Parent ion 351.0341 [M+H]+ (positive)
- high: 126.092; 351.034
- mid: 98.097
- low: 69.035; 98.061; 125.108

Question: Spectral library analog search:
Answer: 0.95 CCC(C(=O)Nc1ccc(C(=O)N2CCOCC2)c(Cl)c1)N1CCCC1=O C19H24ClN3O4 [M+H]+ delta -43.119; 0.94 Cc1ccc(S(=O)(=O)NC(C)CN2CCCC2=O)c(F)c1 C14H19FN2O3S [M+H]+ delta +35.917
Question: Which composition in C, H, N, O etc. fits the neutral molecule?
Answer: C13H16Cl2N2O3S
Question: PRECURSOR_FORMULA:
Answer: C13H17Cl2N2O3S+
Question: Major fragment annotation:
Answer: 126.092 C7H12NO+, 125.108 C7H13N2+, 98.097 C6H12N+
Question: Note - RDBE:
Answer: 6
Question: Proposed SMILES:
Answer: CC(CN1CCCC1=O)NS(=O)(=O)c1c(Cl)cccc1Cl
Question: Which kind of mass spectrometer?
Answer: Bruker timsTOF Pro 2
Question: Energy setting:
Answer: stepped 20/40/60 eV
Question: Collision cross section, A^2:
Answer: 169.2
